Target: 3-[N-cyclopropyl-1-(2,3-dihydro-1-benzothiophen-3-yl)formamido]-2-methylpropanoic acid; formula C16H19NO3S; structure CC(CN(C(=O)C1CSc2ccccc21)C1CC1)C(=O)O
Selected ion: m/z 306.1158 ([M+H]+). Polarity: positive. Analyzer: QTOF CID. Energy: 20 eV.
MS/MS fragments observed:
70.067 4 C4H8N+
126.092 39 C7H12NO+
135.027 100 C8H7S+
144.103 71 C7H14NO2+
232.080 7 C13H14NOS+
288.106 44 C16H18NO2S+
306.117 20 C16H20NO3S+
